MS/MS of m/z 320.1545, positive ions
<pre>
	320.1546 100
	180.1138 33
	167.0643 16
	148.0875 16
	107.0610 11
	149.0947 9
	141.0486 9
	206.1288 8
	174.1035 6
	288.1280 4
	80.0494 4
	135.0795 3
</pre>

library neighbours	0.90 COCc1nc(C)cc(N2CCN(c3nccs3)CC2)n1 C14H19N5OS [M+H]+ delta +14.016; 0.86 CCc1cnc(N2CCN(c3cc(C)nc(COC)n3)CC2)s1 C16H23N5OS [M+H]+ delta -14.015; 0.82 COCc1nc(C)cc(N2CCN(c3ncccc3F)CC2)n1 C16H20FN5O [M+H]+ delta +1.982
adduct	[M+H]+
neutral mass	319.1467
candidate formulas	C15H21N5OS (+1.7 ppm), C16H22N3O2P (+7.1 ppm), C19H23ClFN (-9.7 ppm); 31 CHNOPSFCl formulas within 10 ppm
formula	C15H21N5OS
fragments	180.1138 C9H14N3O+, 167.0643 C8H11N2S+, 148.0875 C8H10N3+, 141.0486 C6H9N2S+, 107.0610 C6H7N2+
smiles	COCc1nc(C)cc(N2CCN(c3nc(C)cs3)CC2)n1
instrument	Bruker timsTOF Pro 2
collision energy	stepped 20/40/60 eV
ccs	181.5
